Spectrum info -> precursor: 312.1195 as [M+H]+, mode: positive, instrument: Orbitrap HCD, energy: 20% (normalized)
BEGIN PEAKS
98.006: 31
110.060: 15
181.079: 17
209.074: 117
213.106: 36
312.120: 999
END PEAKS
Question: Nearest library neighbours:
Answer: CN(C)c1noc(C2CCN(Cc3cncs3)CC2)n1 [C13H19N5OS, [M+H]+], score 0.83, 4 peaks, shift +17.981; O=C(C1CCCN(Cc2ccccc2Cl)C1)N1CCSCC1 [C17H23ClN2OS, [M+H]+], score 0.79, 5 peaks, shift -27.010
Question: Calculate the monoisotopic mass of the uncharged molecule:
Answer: 311.1126
Question: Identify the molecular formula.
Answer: C14H21N3OS2
Question: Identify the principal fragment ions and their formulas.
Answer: 213.106 C10H17N2OS+; 209.074 C10H13N2OS+; 98.006 C4H4NS+
Question: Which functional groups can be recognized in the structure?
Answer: amide; tertiary amine; thioether; piperidine; thiazole
Question: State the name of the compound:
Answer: 4-{1-[(1,3-thiazol-5-yl)methyl]piperidine-3-carbonyl}thiomorpholine
Question: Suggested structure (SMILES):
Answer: O=C(C1CCCN(Cc2cncs2)C1)N1CCSCC1
